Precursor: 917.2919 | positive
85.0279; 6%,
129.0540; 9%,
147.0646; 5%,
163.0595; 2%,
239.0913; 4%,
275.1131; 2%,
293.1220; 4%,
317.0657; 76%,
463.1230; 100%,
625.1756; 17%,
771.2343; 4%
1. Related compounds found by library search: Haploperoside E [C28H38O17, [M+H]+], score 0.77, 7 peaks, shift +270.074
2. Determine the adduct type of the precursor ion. [M+H]+
3. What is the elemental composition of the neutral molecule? C40H52O24
4. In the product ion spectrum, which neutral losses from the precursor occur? C6H10O4 (an anhydro-deoxyhexose) to 771.2343
5. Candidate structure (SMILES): COc1c(OC2OC(C)C(O)C(O)C2O)cc2oc(-c3ccc(O)cc3)c(OC3OC(COC4OC(C)C(O)C(O)C4O)C(O)C(O)C3OC3OC(C)C(O)C(O)C3O)c(=O)c2c1O
6. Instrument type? Orbitrap ID-X
7. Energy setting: NCE 15
